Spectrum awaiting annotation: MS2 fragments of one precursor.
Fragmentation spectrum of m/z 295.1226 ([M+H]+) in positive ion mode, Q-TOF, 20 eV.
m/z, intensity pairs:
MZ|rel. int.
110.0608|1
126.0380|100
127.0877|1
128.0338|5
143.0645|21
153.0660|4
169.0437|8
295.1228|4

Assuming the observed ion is [M+H]+, M is 295.1226 - 1.0073 = 294.1153 Da.
Taking C13H18N4O2S from the 30 candidates at 10 ppm (+0.9 ppm error, RDBE 7).
Annotated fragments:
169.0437 C7H9N2OS+, loss of C6H10N2O
153.0660 C7H9N2O2+, loss of C6H10N2S
143.0645 C6H11N2S+, loss of C7H8N2O2
126.0380 C6H8NS+, loss of C7H11N3O2
Substructure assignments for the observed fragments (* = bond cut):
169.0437 *C(=O)NC(C)c1ncc(C)s1
153.0660 *C(=O)Nc1c(C)noc1CC
143.0645 *NC(C)c1ncc(C)s1
126.0380 *C(C)c1ncc(C)s1
With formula C13H18N4O2S, the structure that explains the spectrum is CCc1onc(C)c1NC(=O)NC(C)c1ncc(C)s1.
Because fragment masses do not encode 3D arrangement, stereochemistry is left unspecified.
